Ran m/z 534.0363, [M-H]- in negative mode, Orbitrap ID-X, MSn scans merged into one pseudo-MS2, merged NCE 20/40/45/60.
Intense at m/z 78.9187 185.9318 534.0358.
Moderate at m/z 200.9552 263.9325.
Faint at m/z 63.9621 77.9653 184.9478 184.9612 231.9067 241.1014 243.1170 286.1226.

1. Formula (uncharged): C27H22BrNO4S
2. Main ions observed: 263.9325 C7H7BrNO3S-; 78.9187 Br-
3. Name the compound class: Cinnamic acids and derivatives
4. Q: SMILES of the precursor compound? COc1ccc(Br)cc1S(=O)(=O)NC(=O)C=Cc1ccccc1Cc1ccc2ccccc2c1
